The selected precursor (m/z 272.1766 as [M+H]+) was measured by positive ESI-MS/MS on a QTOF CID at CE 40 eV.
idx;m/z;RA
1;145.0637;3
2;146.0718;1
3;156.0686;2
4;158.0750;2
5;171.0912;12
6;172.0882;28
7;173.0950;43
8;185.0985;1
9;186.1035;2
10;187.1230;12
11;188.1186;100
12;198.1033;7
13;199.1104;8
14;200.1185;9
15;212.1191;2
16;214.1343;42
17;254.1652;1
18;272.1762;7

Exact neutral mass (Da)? 271.1685
Formula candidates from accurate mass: C13H22FN3O2 (-1.0 ppm), C16H21N3O (+3.2 ppm), C11H21F4N3 (+8.0 ppm); 9 CHNOPSFCl formulas within 10 ppm
Which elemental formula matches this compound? C16H21N3O
Which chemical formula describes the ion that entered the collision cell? C16H22N3O+
RDB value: 8
Functional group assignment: alcohol, benzene ring, pyrimidine
Q: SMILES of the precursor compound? c1cc(C(C)C)cc2c(NC3CC(CO)C3)ncnc12
